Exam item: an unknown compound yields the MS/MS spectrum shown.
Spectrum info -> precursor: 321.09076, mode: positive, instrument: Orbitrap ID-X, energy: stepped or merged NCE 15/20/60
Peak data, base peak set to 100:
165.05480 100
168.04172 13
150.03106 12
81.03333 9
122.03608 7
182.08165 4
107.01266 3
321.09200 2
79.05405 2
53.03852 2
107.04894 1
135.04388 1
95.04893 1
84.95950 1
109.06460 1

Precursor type [M+H]+; M(neutral) = 321.09076 - 1.0073 = 320.0835 Da.
Taking C15H16N2O4S from the 42 candidates at 5 ppm (+1.3 ppm error, RDBE 9).
Sub-formulas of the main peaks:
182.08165 C9H12NO3+, loss of C6H5NOS
165.05480 C9H9O3+, loss of C6H8N2OS
150.03106 C8H6O3+, loss of C7H11N2OS
122.03608 C7H6O2+, loss of C8H11N2O2S
81.03333 C5H5O+, loss of C10H12N2O3S
Fragment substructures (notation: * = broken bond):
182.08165 *NC(=O)c1c(OC)cccc1OC
165.05480 *C(=O)c1c(OC)cccc1OC
81.03333 *Cc1ccco1
Record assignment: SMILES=COc1cccc(OC)c1C(=O)NC(=S)NCc1ccco1; formula=C15H16N2O4S
